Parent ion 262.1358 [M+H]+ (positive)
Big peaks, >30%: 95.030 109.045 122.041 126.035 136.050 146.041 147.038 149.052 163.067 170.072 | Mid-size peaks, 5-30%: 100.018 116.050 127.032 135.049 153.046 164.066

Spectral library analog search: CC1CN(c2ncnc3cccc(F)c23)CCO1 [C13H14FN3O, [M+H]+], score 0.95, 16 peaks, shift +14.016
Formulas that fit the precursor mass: C14H16FN3O (+3.0 ppm), C8H18F3N3O3 (-5.8 ppm), C17H15N3 (+7.4 ppm), C9H16F5N3 (+8.0 ppm), C7H13F2N9 (+8.9 ppm); 13 CHNOPSFCl formulas within 10 ppm
Predicted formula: C14H16FN3O
Assign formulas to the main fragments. 149.052 C8H6FN2+, 147.038 C8H4FN2+, 109.045 C7H6F+
What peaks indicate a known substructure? 109.045 = fluorobenzyl
Groups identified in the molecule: benzene ring; morpholine; pyrimidine; aryl fluoride
Structure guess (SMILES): CC1(C)CN(c2ncnc3cccc(F)c23)CCO1
Which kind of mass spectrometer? Bruker timsTOF Pro 2
Energy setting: 60 eV
Collision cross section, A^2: 153.9
